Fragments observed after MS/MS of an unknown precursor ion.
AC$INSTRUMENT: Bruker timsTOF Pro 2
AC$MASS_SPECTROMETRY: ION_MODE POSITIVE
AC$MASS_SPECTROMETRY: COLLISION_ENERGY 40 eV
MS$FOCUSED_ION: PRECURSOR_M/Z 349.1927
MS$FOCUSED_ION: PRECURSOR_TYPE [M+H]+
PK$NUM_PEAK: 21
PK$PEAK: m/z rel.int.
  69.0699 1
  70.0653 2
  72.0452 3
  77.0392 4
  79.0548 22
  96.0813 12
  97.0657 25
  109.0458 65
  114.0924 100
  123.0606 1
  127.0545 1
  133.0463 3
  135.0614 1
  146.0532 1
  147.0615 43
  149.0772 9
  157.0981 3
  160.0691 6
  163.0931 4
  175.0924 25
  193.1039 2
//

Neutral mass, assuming [M+H]+: 349.1927 - 1.0073 = 348.1854 Da.
40 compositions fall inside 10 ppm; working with C19H25FN2O3 (+1.4 ppm; RDBE 8).
Here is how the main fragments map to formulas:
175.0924 C12H12F+, loss of C7H14N2O3
147.0615 C10H8F+, loss of C9H18N2O3
114.0924 C6H12NO+, loss of C13H14FNO2
109.0458 C7H6F+, loss of C12H20N2O3; fluorobenzyl
97.0657 C6H9O+, loss of C13H17FN2O2
Fragment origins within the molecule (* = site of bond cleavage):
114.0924 *NC1CC2CCC1O2
109.0458 *Cc1ccc(F)cc1
97.0657 *C1CC2CCC1O2
Spectrum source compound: O=C(NC1CC2CCC1O2)NC1(Cc2ccc(F)cc2)CCOCC1, C19H25FN2O3.
